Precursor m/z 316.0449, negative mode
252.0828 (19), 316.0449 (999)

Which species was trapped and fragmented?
[M-H]-
Determine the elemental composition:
C16H12FNO3S
How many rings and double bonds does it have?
11
Which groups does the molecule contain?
phenol, aniline nitrogen, sulfonamide, benzene ring, aryl fluoride
SMILES:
O=S(=O)(Nc1cccc(O)c1F)c1cccc2ccccc12
MS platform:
Orbitrap ID-X
Energy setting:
NCE 20%
